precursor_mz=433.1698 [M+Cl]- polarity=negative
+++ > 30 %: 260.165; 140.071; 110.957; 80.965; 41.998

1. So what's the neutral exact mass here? 398.2006
2. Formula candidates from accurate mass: C20H32Cl2N4 (0.0 ppm), C23H27FN2O3 (-0.4 ppm), C14H29F2N6O3P (-0.7 ppm), C19H31F4O2P (+1.6 ppm), C16H24F2N8O2 (+3.4 ppm); 41 CHNOPSFCl formulas within 5 ppm
3. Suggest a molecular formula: C23H27FN2O3
4. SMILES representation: CCC(C(=O)NC1CCCC(OC(=O)Nc2ccc(F)cc2)C1)c1ccccc1
5. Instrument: Orbitrap ID-X
6. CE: NCE 60
